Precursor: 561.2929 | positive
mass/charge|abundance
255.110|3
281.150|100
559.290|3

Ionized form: [2M+H]+
Write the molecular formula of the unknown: C14H20N2O4
Instrument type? Bruker timsTOF Pro 2
Which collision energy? 20 eV
Collision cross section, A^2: 225.3
